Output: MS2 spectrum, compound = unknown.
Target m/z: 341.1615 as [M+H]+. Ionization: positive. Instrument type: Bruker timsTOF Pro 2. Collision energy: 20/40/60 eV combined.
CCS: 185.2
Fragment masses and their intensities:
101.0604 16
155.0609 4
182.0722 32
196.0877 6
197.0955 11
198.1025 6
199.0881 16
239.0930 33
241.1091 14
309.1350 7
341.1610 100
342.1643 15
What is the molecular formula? C18H20N4O3. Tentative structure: c1nn(-c2ccccc2C)c(C)c1-c1nnc(C2(OC)CCOC2)o1.
